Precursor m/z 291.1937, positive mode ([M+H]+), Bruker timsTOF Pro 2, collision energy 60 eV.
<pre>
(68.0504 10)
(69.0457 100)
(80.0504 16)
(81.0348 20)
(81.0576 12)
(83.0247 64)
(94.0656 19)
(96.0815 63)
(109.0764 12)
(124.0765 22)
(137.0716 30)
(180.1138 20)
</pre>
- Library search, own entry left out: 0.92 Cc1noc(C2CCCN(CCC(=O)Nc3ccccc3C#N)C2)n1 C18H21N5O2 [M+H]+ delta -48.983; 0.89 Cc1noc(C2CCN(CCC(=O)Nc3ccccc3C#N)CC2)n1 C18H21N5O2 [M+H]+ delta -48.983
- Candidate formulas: C16H25F3O (+2.3 ppm), C12H27N4O2P (-2.5 ppm), C14H22N6O (+3.2 ppm), C13H26N2O5 (+7.8 ppm), C11H26N6OS (-8.5 ppm); 12 CHNOPSFCl formulas within 10 ppm
- State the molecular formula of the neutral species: C14H22N6O
- What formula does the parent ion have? C14H23N6O+
- Any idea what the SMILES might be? CCn1c(C)nnc1CN1CCCC(c2nc(C)no2)C1
